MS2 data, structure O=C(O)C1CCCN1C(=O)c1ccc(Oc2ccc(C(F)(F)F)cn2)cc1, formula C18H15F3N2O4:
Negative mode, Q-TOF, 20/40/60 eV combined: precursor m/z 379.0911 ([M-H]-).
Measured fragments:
**Major, > 30 %** 162.017,379.091
**Moderate, 5–30 %** 142.011,238.048,293.090,335.101
**Minor, ≤ 5 %** 115.000,160.038
